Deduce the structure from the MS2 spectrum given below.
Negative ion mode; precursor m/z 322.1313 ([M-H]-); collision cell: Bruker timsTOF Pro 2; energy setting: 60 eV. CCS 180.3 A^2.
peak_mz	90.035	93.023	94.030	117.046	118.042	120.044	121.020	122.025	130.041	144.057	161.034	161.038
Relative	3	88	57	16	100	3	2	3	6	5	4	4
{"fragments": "118.042 C6H4N3-, 117.046 C7H5N2-, 94.030 C5H4NO-", "formula": "C17H17N5O2", "groups": "amide; phenol; aniline nitrogen; nitrile; pyridine", "smiles": "N#Cc1cccnc1N1CCCN(C(=O)c2ccc(O)nc2)CC1"}
